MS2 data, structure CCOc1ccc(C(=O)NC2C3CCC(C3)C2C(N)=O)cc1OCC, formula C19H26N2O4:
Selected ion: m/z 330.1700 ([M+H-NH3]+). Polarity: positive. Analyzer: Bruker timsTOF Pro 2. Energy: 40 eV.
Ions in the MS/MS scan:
large (> 30 %): 193.0867 [C11H13O3+]; 165.0555 [C9H9O3+]; 137.0241 | medium (5–30 %): 109.0291 | small (≤ 5 %): 121.0652 [C8H9O+]
